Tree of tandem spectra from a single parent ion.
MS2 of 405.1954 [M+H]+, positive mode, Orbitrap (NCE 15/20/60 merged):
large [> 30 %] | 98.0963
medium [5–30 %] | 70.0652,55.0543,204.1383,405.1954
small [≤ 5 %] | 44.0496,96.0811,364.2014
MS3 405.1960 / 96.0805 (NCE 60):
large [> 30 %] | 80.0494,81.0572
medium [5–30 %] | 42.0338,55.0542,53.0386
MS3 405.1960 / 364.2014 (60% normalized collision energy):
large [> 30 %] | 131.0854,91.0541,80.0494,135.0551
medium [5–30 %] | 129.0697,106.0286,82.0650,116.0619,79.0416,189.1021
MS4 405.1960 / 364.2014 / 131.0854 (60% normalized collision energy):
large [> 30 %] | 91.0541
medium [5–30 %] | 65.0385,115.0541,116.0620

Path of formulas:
C20H29N4O3S+, minus C14H19N3O3S gives C6H10N+
{"formula": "C20H28N4O3S", "smiles": "CN1CCC(Oc2ccc(CNS(=O)(=O)c3cn4c(n3)CCCC4)cc2)CC1"}
